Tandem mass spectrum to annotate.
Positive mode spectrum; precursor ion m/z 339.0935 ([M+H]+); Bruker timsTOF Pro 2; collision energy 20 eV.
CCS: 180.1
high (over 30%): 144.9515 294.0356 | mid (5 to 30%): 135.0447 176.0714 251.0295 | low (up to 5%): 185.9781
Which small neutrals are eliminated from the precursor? C2H7N (dimethylamine or ethylamine) to 294.0356. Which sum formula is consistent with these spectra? C16H19ClN2O2S. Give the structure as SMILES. COc1ccc(C(CNC(=O)c2ccc(Cl)s2)N(C)C)cc1.
